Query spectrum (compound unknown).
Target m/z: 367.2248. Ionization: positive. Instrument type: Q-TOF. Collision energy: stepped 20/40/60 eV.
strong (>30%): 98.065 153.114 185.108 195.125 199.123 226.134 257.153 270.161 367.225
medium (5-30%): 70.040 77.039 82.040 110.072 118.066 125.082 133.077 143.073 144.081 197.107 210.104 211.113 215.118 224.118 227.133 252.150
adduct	[M+H]+
formula	C20H26N6O
smiles	O1CCN(Cc2ncnn2CC)C(c2c(C)nn(-c3ccccc3)c2C)C1
